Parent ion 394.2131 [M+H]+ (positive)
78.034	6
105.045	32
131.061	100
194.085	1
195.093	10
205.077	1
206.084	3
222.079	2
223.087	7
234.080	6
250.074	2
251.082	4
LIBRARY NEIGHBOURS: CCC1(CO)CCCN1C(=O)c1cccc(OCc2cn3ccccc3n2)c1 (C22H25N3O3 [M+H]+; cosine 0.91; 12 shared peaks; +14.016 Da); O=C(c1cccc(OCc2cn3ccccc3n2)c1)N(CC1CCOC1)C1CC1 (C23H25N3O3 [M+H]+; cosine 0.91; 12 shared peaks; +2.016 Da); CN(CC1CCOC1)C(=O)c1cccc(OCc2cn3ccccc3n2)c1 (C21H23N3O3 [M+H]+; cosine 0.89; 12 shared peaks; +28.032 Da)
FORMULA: C23H27N3O3
RDBE: 12
SMILES: CCC1(CO)CCCN(C(=O)c2cccc(OCc3cn4ccccc4n3)c2)C1
INSTRUMENT: Bruker timsTOF Pro 2
COLLISION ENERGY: 60 eV
CCS: 196.2
